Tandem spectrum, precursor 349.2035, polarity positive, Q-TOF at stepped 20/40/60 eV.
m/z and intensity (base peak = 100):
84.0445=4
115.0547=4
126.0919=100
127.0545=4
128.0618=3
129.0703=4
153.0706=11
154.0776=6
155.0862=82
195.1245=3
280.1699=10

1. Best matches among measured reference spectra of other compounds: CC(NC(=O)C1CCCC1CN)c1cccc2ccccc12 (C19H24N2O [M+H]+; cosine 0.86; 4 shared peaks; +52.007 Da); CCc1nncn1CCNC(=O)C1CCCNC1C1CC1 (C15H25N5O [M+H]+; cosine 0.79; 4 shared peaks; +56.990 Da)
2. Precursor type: [M+H]+
3. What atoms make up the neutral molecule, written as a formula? C21H24N4O
4. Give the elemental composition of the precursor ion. C21H25N4O+
5. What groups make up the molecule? amide, benzene ring
6. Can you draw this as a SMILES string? CC(c1ccc2ccccc2c1)N(C(=O)CCCn1cncn1)C1CC1
